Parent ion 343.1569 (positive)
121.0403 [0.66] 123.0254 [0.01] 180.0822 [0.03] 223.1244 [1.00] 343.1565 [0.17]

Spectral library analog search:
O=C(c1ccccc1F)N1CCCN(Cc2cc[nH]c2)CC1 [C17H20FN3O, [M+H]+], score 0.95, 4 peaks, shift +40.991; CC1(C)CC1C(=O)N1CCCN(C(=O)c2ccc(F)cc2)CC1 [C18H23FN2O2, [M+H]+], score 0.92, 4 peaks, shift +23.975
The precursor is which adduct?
[M+H]+
Composition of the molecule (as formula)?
C18H19FN4O2
Major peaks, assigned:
223.1244 C12H16FN2O+
Neutral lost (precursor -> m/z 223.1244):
C6H4N2O
Q: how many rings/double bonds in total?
11
Report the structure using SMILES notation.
O=C(Nc1ccncc1)N1CCCN(C(=O)c2ccc(F)cc2)CC1
Proper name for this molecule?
4-(4-fluorobenzoyl)-N-(pyridin-4-yl)-1,4-diazepane-1-carboxamide
MS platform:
Bruker timsTOF Pro 2
Energy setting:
20 eV
Collision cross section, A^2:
180.1
